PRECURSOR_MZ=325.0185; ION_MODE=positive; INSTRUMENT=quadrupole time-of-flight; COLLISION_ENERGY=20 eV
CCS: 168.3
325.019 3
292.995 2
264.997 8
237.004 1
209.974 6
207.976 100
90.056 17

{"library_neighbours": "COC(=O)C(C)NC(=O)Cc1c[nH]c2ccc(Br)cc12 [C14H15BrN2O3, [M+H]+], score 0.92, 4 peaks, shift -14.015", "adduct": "[M+H]+", "formula": "C13H13BrN2O3", "fragments": "264.997 C11H10BrN2O+, 207.976 C9H7BrN+, 90.056 C3H8NO2+", "rdbe": "8", "smiles": "COC(=O)CNC(=O)Cc1c[nH]c2cc(Br)ccc12"}
